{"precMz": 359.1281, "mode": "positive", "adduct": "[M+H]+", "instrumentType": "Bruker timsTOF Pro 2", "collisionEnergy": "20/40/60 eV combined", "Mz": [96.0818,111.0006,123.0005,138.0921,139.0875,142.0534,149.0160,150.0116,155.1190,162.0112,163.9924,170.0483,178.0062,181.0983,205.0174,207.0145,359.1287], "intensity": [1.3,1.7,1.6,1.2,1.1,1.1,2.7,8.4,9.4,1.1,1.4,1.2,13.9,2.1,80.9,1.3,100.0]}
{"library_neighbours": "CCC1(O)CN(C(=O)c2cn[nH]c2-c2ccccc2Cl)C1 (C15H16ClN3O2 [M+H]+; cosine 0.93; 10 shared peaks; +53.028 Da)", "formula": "C18H19ClN4O2", "fragments": "205.0174 C10H6ClN2O+; 155.1190 C8H15N2O+", "smiles": "O=C1CC2(CCN(C(=O)c3c[nH]nc3-c3ccccc3Cl)CC2)CN1", "name": "8-[3-(2-chlorophenyl)-1H-pyrazole-4-carbonyl]-2,8-diazaspiro[4.5]decan-3-one"}
